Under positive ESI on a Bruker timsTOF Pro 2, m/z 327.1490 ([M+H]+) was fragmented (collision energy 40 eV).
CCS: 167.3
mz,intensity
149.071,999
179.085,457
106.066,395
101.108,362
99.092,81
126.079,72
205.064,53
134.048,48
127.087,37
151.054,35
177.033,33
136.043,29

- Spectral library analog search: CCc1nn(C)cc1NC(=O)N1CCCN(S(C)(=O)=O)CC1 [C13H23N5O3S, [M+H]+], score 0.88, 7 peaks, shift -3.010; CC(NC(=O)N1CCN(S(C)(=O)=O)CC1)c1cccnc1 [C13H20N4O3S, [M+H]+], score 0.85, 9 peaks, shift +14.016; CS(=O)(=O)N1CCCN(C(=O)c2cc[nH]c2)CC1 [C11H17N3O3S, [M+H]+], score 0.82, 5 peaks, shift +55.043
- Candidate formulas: C15H28Cl2O3 (+0.5 ppm), C22H18N2O (-0.6 ppm), C14H22N4O3S (+1.4 ppm), C12H19FN8S (-6.2 ppm), C14H27FO3S2 (+9.7 ppm); 44 CHNOPSFCl formulas within 10 ppm
- Provide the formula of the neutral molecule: C14H22N4O3S
- What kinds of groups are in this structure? sulfonamide; urea; pyridine
- Inferred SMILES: CC(NC(=O)N1CCCN(S(C)(=O)=O)CC1)c1cccnc1
- State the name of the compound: 4-methanesulfonyl-N-[1-(pyridin-3-yl)ethyl]-1,4-diazepane-1-carboxamide
